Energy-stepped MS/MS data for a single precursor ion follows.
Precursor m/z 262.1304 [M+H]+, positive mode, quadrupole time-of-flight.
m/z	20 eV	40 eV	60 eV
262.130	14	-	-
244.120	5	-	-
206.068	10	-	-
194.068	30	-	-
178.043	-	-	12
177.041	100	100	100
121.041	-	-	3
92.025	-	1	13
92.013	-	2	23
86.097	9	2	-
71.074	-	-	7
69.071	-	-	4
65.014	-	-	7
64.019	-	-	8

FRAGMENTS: 206.068 C8H8N5O2+, 194.068 C7H8N5O2+, 177.041 C7H5N4O2+
FORMULA: C12H15N5O2
SMILES: Cn1cnc2c(C(=O)NC3CC3(C)C)n[nH]c2c1=O
